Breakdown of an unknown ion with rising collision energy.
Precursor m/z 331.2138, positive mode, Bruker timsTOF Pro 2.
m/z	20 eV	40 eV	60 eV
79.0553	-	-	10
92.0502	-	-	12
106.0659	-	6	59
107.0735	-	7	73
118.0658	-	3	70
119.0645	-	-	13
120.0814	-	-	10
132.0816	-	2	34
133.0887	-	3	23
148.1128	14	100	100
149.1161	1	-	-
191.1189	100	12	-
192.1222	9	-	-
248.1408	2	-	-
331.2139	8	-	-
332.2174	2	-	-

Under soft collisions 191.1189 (C11H15N2O+) leads; under hard collisions 148.1128 (C10H14N+) leads.
Q: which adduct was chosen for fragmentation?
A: [M+H]+
Q: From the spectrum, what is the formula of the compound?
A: C18H26N4O2
Q: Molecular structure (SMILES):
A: Cc1cccnc1C(NC(=O)N1CC(=O)N(CC2CC2)C1)C(C)C
